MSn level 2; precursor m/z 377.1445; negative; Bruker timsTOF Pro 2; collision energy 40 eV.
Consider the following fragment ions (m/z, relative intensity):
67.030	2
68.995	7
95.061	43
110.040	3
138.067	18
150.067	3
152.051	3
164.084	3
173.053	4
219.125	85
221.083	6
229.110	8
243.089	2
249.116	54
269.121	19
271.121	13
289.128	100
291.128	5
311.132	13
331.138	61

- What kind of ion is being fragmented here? [M+HCOO]-
- Precursor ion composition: C15H20F3N4O4-
- Chemical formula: C14H19F3N4O2
- Propose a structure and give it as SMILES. CCn1cc(C(=O)NC2CCC(C(F)(F)F)N(C(C)=O)C2)cn1
